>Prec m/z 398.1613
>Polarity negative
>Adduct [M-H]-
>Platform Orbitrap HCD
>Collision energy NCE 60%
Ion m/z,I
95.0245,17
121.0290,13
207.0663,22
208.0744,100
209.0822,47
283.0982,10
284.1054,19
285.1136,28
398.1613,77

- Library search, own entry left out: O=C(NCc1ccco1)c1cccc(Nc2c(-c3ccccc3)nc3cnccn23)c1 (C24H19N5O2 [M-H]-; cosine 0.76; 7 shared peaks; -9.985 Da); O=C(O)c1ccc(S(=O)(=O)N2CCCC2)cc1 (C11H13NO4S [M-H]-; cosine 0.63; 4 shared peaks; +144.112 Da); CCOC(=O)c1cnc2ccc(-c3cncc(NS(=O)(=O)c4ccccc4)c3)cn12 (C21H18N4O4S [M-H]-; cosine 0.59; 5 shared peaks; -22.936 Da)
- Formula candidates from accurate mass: C14H27ClFN5O5 (+0.3 ppm), C23H21N5O2 (-2.4 ppm), C17H26ClF4N3O (-3.7 ppm), C14H28F2N5O2PS (+4.1 ppm); 47 CHNOPSFCl formulas within 5 ppm
- Which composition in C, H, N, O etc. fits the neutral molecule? C23H21N5O2
- What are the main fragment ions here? 285.1136 C18H13N4-, 283.0982 C18H11N4-, 209.0822 C12H9N4-, 208.0744 C12H8N4-, 207.0663 C12H7N4-
- Rings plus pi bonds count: 16
- Compound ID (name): N-[3-(MORPHOLINE-4-CARBONYL)PHENYL]-2-PHENYLIMIDAZO[1,2-A]PYRAZIN-3-AMINE
- Enter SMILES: O=C(c1cccc(Nc2c(-c3ccccc3)nc3cnccn23)c1)N1CCOCC1
